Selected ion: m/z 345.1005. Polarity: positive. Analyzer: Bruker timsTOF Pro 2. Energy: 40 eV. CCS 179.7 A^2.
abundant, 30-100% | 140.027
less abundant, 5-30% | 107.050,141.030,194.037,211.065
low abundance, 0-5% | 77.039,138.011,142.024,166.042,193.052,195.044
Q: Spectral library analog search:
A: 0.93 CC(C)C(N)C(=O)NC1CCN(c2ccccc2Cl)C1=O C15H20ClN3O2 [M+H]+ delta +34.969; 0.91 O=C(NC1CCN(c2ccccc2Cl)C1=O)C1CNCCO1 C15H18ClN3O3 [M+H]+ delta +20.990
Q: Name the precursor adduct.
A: [M+H]+
Q: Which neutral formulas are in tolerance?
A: C10H19Cl2FN6O2 (+0.5 ppm), C18H17ClN2O3 (+1.3 ppm), C15H18ClFN2O4 (-2.0 ppm), C10H18ClFN4O6 (+9.7 ppm); 92 CHNOPSFCl formulas within 10 ppm
Q: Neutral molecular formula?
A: C18H17ClN2O3
Q: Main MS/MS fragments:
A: 211.065 C10H12ClN2O+; 194.037 C10H9ClNO+; 140.027 C7H7ClN+; 138.011 C7H5ClN+; 107.050 C7H7O+
Q: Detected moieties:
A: amide; lactam; phenol; benzene ring; aryl chloride
Q: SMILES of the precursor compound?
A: O=C(Cc1cccc(O)c1)NC1CCN(c2ccccc2Cl)C1=O
